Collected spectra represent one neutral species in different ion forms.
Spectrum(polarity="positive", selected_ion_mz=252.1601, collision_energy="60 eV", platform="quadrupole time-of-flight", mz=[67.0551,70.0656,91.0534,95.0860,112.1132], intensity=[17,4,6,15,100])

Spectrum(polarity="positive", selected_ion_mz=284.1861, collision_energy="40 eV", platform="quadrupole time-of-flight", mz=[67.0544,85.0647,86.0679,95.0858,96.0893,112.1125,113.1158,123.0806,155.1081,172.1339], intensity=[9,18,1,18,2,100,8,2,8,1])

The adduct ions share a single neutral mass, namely 283.1790 from 252.1601 as [M+H-CH3OH]+, 283.1788 from 284.1861 as [M+H]+.
Formula	C15H25NO4
Fragments	from the [M+H-CH3OH]+ precursor, 112.1132 C7H14N+; 95.0860 C7H11+; 91.0534 C7H7+; 70.0656 C4H8N+; 67.0551 C5H7+
Smiles	COC(=O)C1(NC(=O)C2CCOCC2)CCCCCC1
